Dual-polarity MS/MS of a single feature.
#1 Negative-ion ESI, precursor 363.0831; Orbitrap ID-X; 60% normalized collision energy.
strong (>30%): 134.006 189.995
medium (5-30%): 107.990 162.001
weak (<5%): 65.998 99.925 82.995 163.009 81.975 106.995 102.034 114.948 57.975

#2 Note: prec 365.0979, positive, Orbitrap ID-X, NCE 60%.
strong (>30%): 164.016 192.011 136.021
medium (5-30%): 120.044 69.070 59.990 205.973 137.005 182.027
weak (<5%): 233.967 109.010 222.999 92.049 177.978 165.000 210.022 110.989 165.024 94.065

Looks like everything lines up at 364.0904 from 363.0831 as [M-H]-; 364.0906 from 365.0979 as [M+H]+ neutral.
formula: C17H20N2O3S2
fragments: from the [M+H]+ precursor, 192.011 C9H6NO2S+, 164.016 C8H6NOS+, 136.021 C7H6NS+, 69.070 C5H9+, 59.990 CH2NS+
smiles: CCOC(=O)c1c(-c2ccco2)csc1NC(=S)NC1CCCC1
